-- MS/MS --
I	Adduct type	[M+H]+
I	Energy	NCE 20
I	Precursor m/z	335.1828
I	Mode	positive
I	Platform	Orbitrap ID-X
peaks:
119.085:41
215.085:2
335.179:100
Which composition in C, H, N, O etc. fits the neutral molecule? C15H22N6O3. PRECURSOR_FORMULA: C15H23N6O3+. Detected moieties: imide, urea, piperidine. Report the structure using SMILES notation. CN(C)c1nccnc1OC1CCCN(C(=O)N2CCNC2=O)C1.
